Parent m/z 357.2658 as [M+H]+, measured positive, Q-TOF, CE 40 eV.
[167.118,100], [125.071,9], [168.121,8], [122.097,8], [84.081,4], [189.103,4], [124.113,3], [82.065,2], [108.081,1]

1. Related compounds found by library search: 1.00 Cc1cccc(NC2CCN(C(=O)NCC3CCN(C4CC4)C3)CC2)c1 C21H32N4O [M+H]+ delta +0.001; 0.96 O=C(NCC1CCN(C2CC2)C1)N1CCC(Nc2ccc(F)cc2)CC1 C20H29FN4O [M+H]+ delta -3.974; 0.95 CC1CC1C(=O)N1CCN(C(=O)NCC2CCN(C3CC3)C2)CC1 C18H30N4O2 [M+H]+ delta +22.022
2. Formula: C21H32N4O
3. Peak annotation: 189.103 C11H13N2O+; 167.118 C9H15N2O+; 125.071 C6H9N2O+; 122.097 C8H12N+; 84.081 C5H10N+
4. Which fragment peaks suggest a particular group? 84.081 = tetrahydropyridinium (piperidine type)
5. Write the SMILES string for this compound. CN(c1ccccc1)C1CCN(C(=O)NCC2CCN(C3CC3)C2)CC1
